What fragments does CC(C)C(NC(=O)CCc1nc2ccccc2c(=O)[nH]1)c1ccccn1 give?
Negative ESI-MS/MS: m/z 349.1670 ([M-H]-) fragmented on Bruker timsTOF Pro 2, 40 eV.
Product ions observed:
above 30% of base peak:
199.051; 171.056
5-30%:
349.167; 173.072; 144.033
below 5%:
248.082; 159.057; 158.049; 116.038
CCS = 184.8
